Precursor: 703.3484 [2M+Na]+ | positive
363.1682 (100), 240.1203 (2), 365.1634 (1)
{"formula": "C20H24N2O3", "fragments": "363.1682 C20H24N2NaO3+", "instrument": "Bruker timsTOF Pro 2", "collision_energy": "stepped 20/40/60 eV", "ccs": "257.7"}
